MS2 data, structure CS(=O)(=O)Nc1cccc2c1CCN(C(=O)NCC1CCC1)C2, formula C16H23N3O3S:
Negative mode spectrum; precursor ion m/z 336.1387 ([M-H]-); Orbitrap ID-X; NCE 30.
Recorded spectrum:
225.0704:100 336.1396:23 78.9855:7 110.0408:6
